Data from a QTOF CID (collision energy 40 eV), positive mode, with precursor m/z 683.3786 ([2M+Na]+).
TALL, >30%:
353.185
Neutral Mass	330.1943
Formula	C19H26N2O3
Precursor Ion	C38H52N4NaO6+
